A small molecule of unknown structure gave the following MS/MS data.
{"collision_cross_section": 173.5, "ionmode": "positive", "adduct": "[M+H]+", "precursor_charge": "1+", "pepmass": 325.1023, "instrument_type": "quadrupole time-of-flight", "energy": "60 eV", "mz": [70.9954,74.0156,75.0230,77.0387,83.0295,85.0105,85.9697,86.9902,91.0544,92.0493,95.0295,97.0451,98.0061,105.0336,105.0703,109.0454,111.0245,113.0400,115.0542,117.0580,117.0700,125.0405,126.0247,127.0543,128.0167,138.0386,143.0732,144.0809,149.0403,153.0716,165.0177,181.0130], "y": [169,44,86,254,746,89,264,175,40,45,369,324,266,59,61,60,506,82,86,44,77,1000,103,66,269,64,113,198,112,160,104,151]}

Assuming [M+H]+, subtracting the adduct gives 325.1023 - 1.0073 = 324.0950 Da for the neutral.
Within 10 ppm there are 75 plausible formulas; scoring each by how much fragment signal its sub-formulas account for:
C8H17FN8OS2 -0.2 ppm, 98%
C12H18F2N2O4S -1.6 ppm, 93%
C15H17FN2O3S +1.9 ppm, 100%
C11H16F3N4O2P -3.9 ppm, 97%
C9H18FN6O2PS +5.1 ppm, 100%
Peak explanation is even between C15H17FN2O3S and C9H18FN6O2PS. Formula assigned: C15H17FN2O3S (+1.9 ppm, RDBE 8).
Candidate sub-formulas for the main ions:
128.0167 C5H6NOS+, loss of C10H12FNO2
125.0405 C7H6FO+, loss of C8H12N2O2S
111.0245 C6H4FO+, loss of C9H14N2O2S
98.0061 C4H4NS+, loss of C11H14FNO3
97.0451 C6H6F+, loss of C9H12N2O3S
95.0295 C6H4F+, loss of C9H14N2O3S
83.0295 C5H4F+, loss of C10H14N2O3S
Substructure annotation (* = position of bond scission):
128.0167 *Cc1nc(CO)cs1
125.0405 *C(*)Oc1ccccc1F
111.0245 *Oc1ccccc1F
97.0451 *c1ccccc1F
So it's CCC(Oc1ccccc1F)C(=O)NCc1nc(CO)cs1, which fits C15H17FN2O3S.
